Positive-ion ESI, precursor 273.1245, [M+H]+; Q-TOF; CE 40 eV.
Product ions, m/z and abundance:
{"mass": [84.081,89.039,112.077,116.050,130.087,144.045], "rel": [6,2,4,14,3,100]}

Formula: C15H16N2O3. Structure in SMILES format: O=C(O)C1CCCN(C(=O)c2c[nH]c3ccccc23)C1.
